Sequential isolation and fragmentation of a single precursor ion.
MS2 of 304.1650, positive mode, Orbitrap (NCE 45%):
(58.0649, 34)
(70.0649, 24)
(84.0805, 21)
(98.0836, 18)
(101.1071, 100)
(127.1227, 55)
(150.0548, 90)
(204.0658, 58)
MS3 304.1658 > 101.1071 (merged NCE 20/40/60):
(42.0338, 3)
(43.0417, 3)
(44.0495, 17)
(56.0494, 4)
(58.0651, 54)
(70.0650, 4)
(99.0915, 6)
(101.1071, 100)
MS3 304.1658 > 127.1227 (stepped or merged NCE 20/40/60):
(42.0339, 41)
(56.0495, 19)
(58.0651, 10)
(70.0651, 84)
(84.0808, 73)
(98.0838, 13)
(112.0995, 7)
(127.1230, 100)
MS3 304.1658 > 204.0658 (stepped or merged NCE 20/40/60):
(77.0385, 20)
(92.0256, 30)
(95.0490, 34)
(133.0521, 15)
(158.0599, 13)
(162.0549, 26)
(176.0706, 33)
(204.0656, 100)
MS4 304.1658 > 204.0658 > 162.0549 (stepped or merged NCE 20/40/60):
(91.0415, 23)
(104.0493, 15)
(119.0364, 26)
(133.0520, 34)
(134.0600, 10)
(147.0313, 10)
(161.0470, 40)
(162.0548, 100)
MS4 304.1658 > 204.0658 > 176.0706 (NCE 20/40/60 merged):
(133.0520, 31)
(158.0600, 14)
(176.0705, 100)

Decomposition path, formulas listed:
C16H22N3O3+ -(C11H9NO3)-> C5H13N2+
C16H22N3O3+ -(C9H7NO3)-> C7H15N2+
C16H22N3O3+ -(C5H12N2)-> C11H10NO3+ -(C2H2O)-> C9H8NO2+
C16H22N3O3+ -(C5H12N2)-> C11H10NO3+ -(CO)-> C10H10NO2+
Question: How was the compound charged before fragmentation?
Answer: [M+H]+
Question: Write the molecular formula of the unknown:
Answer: C16H21N3O3
Question: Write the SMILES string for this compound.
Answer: COc1cccc(N2C(=O)CC(N3CCN(C)CC3)C2=O)c1
Question: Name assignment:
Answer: 1-(3-methoxyphenyl)-3-(4-methylpiperazin-1-yl)pyrrolidine-2,5-dione
